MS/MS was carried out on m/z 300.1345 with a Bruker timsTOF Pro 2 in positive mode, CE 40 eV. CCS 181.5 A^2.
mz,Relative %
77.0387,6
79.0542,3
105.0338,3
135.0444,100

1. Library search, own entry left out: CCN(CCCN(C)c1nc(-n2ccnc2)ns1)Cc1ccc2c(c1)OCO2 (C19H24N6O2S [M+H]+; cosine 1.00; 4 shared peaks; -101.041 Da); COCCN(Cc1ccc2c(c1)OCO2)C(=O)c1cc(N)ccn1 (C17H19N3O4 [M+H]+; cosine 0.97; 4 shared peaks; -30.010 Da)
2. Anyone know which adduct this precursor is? [M+H]+
3. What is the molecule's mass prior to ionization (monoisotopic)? 299.1270
4. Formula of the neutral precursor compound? C16H17N3O3
5. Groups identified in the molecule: tertiary amine; benzene ring; piperidine; pyrrolidine
6. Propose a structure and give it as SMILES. c1cc2c(cc1Cc1noc(C34CCN(CC3)C4)n1)OCO2
